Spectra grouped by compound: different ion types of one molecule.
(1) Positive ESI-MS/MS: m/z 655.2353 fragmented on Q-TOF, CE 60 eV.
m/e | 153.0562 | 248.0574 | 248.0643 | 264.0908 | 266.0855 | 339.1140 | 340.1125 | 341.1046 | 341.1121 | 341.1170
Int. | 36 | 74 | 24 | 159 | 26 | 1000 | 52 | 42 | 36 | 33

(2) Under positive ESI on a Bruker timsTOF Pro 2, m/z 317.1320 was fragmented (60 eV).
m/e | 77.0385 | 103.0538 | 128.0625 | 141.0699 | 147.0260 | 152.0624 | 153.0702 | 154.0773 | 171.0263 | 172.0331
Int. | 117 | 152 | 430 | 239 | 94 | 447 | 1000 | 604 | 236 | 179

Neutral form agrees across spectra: 316.1230 from 655.2353 as [2M+Na]+; 316.1247 from 317.1320 as [M+H]+.
1. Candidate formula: C17H20N2O2S
2. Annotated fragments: from the [M+H]+ precursor, 103.0538 C8H7+, 77.0385 C6H5+
3. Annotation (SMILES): CC(=O)NCCC(=O)NC(Cc1ccccc1)c1cccs1
4. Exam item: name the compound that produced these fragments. 3-acetamido-N-[2-phenyl-1-(thiophen-2-yl)ethyl]propanamide
